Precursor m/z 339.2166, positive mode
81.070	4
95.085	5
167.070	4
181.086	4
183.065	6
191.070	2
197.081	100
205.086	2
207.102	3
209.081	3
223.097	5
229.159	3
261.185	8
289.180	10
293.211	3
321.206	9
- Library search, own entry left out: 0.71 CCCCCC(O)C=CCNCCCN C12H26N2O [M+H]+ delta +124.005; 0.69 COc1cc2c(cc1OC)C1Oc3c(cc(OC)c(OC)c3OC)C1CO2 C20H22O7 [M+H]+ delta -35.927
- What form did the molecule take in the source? [M+H]+
- Proposed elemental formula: C19H30O5
- Equivalents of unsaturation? 5
- Proposed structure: COC1=C(OC)C(=O)C(CCCCCCCCCCO)=C(C)C1=O
- Identify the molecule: idebenone
- Instrument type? Orbitrap ID-X
- Collision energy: 20% (normalized)
